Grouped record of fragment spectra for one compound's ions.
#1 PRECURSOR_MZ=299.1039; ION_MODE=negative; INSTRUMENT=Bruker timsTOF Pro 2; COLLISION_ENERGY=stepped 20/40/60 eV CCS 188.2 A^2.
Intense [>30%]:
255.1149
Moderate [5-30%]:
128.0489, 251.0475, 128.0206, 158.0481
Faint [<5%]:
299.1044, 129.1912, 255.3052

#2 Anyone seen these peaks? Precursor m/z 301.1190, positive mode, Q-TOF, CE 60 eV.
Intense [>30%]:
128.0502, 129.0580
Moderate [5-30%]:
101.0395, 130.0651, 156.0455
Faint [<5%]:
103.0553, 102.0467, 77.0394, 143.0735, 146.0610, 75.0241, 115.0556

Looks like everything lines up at 300.1112 from 299.1039 as [M-H]-, 300.1117 from 301.1190 as [M+H]+ neutral.
FORMULA: C16H16N2O4
FRAGMENTS: from the [M+H]+ precursor, 156.0455 C10H6NO+, 129.0580 C9H7N+, 128.0502 C9H6N+, 77.0394 C6H5+
SMILES: O=C(O)CC1COCCN1C(=O)c1cncc2ccccc12
